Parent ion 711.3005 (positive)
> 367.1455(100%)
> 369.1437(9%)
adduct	[2M+Na]+
neutral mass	344.1558
formula	C19H24N2O2S
instrument	Bruker timsTOF Pro 2
collision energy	stepped 20/40/60 eV
ccs	261.8
